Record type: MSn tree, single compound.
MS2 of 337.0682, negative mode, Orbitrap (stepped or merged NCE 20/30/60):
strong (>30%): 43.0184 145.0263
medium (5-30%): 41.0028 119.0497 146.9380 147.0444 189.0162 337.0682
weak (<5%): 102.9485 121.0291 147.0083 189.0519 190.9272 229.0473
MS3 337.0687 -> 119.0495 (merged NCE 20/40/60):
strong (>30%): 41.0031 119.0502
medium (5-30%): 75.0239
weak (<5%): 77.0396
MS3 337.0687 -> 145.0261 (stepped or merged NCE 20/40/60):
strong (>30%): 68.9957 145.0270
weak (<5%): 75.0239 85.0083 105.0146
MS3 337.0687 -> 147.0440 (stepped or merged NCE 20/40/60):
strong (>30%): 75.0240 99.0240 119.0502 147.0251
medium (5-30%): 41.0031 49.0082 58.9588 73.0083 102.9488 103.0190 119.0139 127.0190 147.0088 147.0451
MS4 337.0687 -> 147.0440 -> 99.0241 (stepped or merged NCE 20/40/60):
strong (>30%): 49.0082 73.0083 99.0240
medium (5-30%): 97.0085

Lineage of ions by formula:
C17H12F3O4- -(C9H5F3O3)-> C8H7O-
C17H12F3O4- -(C10H8O4)-> C7H4F3-
adduct	[M-H]-
formula	C17H13F3O4
smiles	c1(C(C)OC(=O)c2ccccc2C(=O)O)ccccc1C(F)(F)F
